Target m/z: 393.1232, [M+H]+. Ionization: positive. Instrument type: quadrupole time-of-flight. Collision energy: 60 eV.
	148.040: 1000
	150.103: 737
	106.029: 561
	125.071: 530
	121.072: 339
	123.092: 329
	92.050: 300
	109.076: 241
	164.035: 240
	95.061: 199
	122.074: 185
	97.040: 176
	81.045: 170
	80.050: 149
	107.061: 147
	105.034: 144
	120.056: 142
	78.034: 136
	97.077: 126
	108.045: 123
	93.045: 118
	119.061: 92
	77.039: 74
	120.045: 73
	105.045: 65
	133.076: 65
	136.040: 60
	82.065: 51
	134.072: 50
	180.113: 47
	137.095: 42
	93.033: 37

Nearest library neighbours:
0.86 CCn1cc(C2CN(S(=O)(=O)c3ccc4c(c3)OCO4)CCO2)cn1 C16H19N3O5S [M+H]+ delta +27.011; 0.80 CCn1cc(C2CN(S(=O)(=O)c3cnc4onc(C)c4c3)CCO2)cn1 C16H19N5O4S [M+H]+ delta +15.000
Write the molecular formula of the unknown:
C17H20N4O5S
Annotate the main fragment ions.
150.103 C8H12N3+; 148.040 C8H6NO2+; 125.071 C6H9N2O+; 123.092 C7H11N2+; 109.076 C6H9N2+; 106.029 C6H4NO+; 95.061 C5H7N2+; 92.050 C6H6N+
Canonical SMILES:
CCn1cc(C2CN(S(=O)(=O)c3ccc4c(c3)NC(=O)CO4)CCO2)cn1
Annotated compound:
6-{[2-(1-ethyl-1H-pyrazol-4-yl)morpholin-4-yl]sulfonyl}-3,4-dihydro-2H-1,4-benzoxazin-3-one
